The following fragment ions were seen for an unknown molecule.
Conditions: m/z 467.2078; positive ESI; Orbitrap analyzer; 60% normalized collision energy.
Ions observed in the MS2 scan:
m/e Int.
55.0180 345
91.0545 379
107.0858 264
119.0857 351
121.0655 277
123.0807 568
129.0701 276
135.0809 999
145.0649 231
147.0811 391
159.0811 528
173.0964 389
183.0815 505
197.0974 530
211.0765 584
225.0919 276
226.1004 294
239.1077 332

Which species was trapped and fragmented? [M+H]+
Which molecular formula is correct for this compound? C27H30O7
Compound: Nimbolide
What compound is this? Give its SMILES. COC(=O)CC1C2(C)C3=C(C)C(c4ccoc4)CC3OC2C2OC(=O)C3(C)C=CC(=O)C1(C)C23
